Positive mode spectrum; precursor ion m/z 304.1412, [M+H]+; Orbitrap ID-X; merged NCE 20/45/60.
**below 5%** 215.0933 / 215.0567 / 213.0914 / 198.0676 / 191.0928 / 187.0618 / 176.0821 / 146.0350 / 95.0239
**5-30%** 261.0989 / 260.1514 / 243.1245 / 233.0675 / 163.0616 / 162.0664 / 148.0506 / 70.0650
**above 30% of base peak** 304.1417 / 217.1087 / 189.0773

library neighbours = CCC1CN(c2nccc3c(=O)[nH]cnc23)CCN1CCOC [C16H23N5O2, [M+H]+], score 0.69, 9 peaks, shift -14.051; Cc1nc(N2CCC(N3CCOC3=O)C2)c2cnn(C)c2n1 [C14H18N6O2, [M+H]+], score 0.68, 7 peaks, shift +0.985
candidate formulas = C9H20F3N5OS (-0.5 ppm), C14H17N5O3 (+2.6 ppm), C8H19F2N5O5 (-5.0 ppm); 14 CHNOPSFCl formulas within 5 ppm
formula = C14H17N5O3
groups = carboxylic acid; secondary amine; pyridine; piperazine; pyrimidine
name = pipemidic acid
smiles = CCn1cc(C(=O)O)c(=O)c2cnc(N3CCNCC3)nc21
